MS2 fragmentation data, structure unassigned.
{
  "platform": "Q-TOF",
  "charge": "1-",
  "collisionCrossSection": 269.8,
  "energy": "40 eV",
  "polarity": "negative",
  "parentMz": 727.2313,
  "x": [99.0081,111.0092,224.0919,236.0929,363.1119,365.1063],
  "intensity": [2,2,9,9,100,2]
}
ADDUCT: [2M-H]-
FORMULA: C18H21ClN2O4
SMILES: O=C(O)C1CCC(NC(=O)C2CC(=O)N(c3ccccc3Cl)C2)CC1
NAME: 4-[1-(2-chlorophenyl)-5-oxopyrrolidine-3-amido]cyclohexane-1-carboxylic acid
